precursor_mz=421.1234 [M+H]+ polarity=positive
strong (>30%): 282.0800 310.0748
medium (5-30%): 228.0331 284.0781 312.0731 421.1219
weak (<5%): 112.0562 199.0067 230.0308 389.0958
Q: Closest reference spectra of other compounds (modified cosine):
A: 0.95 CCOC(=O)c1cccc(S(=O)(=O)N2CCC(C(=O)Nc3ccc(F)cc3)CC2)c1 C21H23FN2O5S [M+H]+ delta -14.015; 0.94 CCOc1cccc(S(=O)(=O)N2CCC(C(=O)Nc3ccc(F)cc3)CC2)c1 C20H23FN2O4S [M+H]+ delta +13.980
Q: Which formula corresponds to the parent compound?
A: C20H21FN2O5S
Q: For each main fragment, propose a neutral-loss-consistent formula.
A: 310.0748 C14H16NO5S+
Q: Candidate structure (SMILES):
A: COC(=O)c1ccc(S(=O)(=O)N2CCC(C(=O)Nc3ccc(F)cc3)CC2)cc1
Q: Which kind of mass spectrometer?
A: Bruker timsTOF Pro 2
Q: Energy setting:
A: 20 eV
Q: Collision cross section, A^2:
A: 198.0
